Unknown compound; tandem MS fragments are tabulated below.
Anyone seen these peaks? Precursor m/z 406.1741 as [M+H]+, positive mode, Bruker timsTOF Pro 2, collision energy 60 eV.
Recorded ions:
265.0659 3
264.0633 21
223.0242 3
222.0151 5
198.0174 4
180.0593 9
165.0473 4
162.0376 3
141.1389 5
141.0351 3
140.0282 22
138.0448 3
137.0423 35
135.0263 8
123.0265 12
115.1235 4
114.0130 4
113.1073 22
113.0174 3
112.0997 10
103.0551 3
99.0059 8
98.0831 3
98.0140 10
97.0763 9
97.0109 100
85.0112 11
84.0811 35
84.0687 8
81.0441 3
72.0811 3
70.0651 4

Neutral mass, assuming [M+H]+: 406.1741 - 1.0073 = 405.1668 Da.
118 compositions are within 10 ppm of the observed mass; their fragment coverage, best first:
C19H27N5OS2 +2.8 ppm, 84%
C16H28FN5O2S2 -0.1 ppm, 79%
C17H32N3O2PS2 -1.3 ppm, 79%
The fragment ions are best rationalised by C19H27N5OS2 (delta +2.8 ppm, RDBE 9).
Consistent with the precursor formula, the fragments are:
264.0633 C12H14N3S2+, loss of C7H14N2O
180.0593 C8H10N3S+, loss of C11H18N2OS
140.0282 C5H6N3S+, loss of C14H22N2OS
113.1073 C6H13N2+, loss of C13H15N3OS2
112.0997 C6H12N2+, loss of C13H16N3OS2
97.0763 C5H9N2+, loss of C14H19N3OS2
97.0109 C5H5S+, loss of C14H23N5OS
85.0112 C4H5S+, loss of C15H23N5OS
84.0811 C5H10N+, loss of C14H18N4OS2
Substructure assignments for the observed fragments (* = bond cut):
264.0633 *C(C)Sc1nnc(Cc2cccs2)n1C1CC1
180.0593 *Cc1nnc(SC(*)C)n1C1CC1
140.0282 *Sc1nnc(*)n1C1CC1
113.1073 *N1CCN(CC)CC1
Assigned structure CCN1CCN(C(=O)C(C)Sc2nnc(Cc3cccs3)n2C2CC2)CC1; molecular formula C19H27N5OS2.
